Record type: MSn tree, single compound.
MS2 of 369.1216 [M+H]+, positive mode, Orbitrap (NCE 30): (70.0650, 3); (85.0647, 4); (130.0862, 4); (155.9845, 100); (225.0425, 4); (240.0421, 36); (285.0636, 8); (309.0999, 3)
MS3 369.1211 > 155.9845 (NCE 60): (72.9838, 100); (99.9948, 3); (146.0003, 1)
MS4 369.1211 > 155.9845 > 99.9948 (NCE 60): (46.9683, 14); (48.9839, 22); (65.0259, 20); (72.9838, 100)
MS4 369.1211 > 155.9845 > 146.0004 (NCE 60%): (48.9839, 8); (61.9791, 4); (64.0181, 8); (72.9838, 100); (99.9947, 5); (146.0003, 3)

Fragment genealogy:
C17H22ClN2O5+ -(C11H19NO3)-> C6H3ClNO2+ -(C2O2)-> C4H3ClN+
Which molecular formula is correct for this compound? C17H21ClN2O5. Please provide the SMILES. COC(=O)C1CCCN1C(=O)c1cnc(OC2CCOCC2)c(Cl)c1.
